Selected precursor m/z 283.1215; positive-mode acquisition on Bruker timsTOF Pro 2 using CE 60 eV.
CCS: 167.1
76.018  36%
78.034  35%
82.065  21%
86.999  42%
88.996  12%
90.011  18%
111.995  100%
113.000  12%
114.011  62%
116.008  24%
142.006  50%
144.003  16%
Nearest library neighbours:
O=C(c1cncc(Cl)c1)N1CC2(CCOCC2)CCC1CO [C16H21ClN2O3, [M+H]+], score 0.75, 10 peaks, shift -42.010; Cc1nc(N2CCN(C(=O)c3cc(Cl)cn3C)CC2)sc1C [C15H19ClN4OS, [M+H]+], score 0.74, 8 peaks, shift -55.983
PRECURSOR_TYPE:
[M+H]+
What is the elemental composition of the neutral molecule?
C14H19ClN2O2
What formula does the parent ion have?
C14H20ClN2O2+
Which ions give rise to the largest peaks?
142.006 C6H5ClNO+, 114.011 C5H5ClN+, 111.995 C5H3ClN+, 78.034 C5H4N+, 76.018 C5H2N+
Structure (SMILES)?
CCCOC1CCCN(C(=O)c2cncc(Cl)c2)C1
